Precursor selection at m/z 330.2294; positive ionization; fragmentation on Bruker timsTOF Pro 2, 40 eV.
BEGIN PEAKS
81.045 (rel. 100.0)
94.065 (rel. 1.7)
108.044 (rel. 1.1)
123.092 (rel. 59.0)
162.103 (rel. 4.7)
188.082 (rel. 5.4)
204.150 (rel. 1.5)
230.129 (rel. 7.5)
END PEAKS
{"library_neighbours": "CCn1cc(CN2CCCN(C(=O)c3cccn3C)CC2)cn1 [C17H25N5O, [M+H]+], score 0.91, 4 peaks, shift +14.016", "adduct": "[M+H]+", "neutral_mass": "329.2216", "candidate_formulas": "C18H27N5O (+1.7 ppm), C16H32N3O2P (-3.3 ppm), C17H32ClN3O (-3.8 ppm), C12H29F2N5O3 (-5.2 ppm), C17H31NO5 (+5.8 ppm); 11 CHNOPSFCl formulas within 10 ppm", "formula": "C18H27N5O", "smiles": "Cn1cccc1C(=O)N1CCCN(Cc2cnn(C(C)C)c2)CC1"}
